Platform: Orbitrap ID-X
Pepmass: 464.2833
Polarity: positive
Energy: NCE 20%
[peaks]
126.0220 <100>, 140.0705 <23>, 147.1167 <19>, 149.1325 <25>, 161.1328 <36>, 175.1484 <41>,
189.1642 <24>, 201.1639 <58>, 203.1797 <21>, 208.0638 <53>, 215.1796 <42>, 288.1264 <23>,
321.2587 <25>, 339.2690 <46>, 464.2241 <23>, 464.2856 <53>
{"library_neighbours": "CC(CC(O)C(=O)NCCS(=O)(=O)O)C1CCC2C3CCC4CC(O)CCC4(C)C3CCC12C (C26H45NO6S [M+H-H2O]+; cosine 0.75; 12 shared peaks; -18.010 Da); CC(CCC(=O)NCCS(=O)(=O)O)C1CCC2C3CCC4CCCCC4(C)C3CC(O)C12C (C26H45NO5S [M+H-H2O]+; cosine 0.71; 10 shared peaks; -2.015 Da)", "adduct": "[M+H-2H2O]+", "neutral_mass": "499.2968", "formula": "C26H45NO6S", "fragments": "339.2690 C24H35O+, 215.1796 C16H23+, 208.0638 C7H14NO4S+, 201.1639 C15H21+, 126.0220 C2H8NO3S+", "np_class": "Terpenoids; Steroids", "groups": "amide, alcohol, sulfonic acid, steroid-type tetracycle", "smiles": "CC(CCC(=O)NCCS(=O)(=O)O)C1CCC2C3C(O)CC4CC(O)CCC4(C)C3CCC12C"}
